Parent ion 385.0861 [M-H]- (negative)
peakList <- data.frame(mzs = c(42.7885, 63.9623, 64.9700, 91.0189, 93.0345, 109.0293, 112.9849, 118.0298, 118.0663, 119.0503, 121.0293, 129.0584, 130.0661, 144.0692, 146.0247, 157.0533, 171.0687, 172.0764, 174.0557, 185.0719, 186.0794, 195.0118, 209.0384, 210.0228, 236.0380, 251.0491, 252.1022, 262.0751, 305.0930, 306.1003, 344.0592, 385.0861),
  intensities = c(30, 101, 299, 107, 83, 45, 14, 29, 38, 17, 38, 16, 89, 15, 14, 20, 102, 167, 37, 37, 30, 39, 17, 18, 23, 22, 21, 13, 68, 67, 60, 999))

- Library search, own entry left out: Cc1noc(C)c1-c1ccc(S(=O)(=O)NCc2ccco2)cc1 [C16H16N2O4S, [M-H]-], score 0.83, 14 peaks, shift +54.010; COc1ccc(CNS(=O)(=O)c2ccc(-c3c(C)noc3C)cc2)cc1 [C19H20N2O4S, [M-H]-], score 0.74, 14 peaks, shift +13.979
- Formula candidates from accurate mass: C19H18N2O5S (-0.7 ppm), C11H23Cl2F3N4OS (+3.1 ppm), C10H23ClF3N4O2PS (+3.6 ppm), C20H19O6P (+3.8 ppm), C25H13F3O (+4.0 ppm); 96 CHNOPSFCl formulas within 5 ppm
- Give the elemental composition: C19H18N2O5S
- Exercise: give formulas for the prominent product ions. 172.0764 C11H10NO-; 130.0661 C9H8N-; 121.0293 C7H5O2-; 109.0293 C6H5O2-; 93.0345 C6H5O-; 91.0189 C6H3O-; 64.9700 HO2S-; 63.9623 O2S-
- Give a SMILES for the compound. Cc1noc(C)c1-c1ccc(S(=O)(=O)NCc2ccc3c(c2)OCO3)cc1
- Chemical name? N-[(2H-1,3-BENZODIOXOL-5-YL)METHYL]-4-(3,5-DIMETHYL-1,2-OXAZOL-4-YL)BENZENE-1-SULFONAMIDE
- Instrument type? Orbitrap ID-X
- Energy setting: stepped or merged NCE 20/45/60
